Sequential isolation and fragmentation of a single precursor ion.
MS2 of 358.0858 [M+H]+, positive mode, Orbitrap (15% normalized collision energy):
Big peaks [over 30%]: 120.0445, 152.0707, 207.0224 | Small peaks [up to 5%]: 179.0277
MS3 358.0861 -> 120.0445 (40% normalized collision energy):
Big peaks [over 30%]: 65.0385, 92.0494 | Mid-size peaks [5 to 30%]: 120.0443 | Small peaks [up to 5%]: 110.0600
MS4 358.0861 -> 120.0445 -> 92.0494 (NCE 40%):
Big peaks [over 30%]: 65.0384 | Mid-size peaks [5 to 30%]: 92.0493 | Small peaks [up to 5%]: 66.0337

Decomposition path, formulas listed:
C17H16N3O4S+ -(C10H10N2O3S)-> C7H6NO+ -(CO)-> C6H6N+
{"formula": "C17H15N3O4S", "smiles": "c1(NC(=O)CSc2[nH]c(=O)cc(C)c2C#N)ccccc1C(=O)OC"}
